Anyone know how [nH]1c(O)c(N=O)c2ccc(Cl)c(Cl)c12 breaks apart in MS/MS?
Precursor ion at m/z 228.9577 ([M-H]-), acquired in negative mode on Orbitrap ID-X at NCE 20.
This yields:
FAINT [0-5%]: [192.9803]
MODERATE [5-30%]: [148.9907, 184.9671, 210.9464]
INTENSE [30-100%]: [228.9567]
